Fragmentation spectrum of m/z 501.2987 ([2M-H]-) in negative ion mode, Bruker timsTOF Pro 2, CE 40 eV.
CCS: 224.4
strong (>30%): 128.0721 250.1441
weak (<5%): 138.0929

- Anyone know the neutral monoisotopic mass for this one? 251.1521
- So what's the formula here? C14H21NO3
- Structure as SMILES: O=C(CC1=CCCCC1)NC1CCCC1C(=O)O
